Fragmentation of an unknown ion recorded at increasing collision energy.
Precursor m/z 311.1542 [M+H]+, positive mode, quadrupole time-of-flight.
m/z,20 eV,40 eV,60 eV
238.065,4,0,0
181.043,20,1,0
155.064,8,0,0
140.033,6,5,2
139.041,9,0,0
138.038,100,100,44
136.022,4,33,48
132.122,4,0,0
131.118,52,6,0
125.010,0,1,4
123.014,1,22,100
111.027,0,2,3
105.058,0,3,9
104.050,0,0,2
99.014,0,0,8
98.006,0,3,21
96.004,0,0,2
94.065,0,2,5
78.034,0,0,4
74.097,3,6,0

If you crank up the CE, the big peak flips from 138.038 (C7H8NS+) to 123.014 (C6H5NS+).
{"fragments": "181.043 C8H9N2OS+, 138.038 C7H8NS+, 136.022 C7H6NS+, 131.118 C6H15N2O+, 123.014 C6H5NS+, 98.006 C4H4NS+", "formula": "C14H22N4O2S", "smiles": "CC(C)CNC(=O)CNC(=O)NC(c1nccs1)C1CC1"}
